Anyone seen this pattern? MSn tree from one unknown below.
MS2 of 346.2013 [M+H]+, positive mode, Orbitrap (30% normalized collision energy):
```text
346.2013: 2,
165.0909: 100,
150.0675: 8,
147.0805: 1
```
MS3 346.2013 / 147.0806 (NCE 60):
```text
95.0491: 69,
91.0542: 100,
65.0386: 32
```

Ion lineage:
C20H28NO4+, minus C10H17NO3 gives C10H11O+
formula: C20H27NO4
name: Bevantolol
smiles: COc1ccc(CCNCC(O)COc2cccc(C)c2)cc1OC
